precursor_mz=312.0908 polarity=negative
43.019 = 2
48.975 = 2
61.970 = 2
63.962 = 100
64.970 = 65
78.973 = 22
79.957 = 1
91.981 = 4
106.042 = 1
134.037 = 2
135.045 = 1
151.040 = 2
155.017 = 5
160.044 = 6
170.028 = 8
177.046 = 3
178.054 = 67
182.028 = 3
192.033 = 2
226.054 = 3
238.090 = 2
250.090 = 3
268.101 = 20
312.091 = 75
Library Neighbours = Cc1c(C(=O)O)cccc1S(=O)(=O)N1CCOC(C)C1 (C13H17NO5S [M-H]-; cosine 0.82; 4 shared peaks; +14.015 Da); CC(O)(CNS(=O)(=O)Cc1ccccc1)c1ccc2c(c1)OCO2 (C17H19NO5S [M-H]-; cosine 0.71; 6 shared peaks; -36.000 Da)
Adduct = [M-H]-
Formula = C14H19NO5S
Smiles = c1(C(=O)O)ccc(CS(=O)(=O)NCCC2CCCO2)cc1
Instrument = Orbitrap ID-X, MSn scans merged into one pseudo-MS2
Collision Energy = merged NCE 20/30/40/60
